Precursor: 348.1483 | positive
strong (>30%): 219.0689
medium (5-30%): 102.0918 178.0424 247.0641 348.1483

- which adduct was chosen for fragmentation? [M+H]+
- Calc. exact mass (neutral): 347.1401
- Formulas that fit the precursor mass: C18H22ClN3O2 (+2.8 ppm), C9H26N5O5PS (+5.2 ppm), C13H22ClF4N3O (+6.5 ppm), C8H26ClN9S2 (-8.9 ppm); 65 CHNOPSFCl formulas within 10 ppm
- Molecular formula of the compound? C18H22ClN3O2
- Identify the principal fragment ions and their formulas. 247.0641 C13H12ClN2O+, 219.0689 C12H12ClN2+, 102.0918 C5H12NO+
- Please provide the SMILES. Cc1nn(-c2ccc(Cl)cc2)c(C)c1CC(=O)N1CCC(CO)C1
- Instrument: Bruker timsTOF Pro 2
- Collision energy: 40 eV
- CCS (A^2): 191.1
